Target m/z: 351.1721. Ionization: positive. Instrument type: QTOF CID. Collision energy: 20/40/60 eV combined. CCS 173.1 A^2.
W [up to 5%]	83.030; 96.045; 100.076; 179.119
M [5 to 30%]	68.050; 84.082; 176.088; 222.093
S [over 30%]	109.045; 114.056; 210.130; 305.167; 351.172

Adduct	[M+H]+
Neutral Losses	CH2O2 (formic acid (or H2O + CO)) to 305.167
Formula	C18H23FN2O4
Name	(2S,5R)-5-{4-[(4-fluorophenyl)methoxy]piperidine-1-carbonyl}pyrrolidine-2-carboxylic acid
Smiles	O=C(O)C1CCC(C(=O)N2CCC(OCc3ccc(F)cc3)CC2)N1
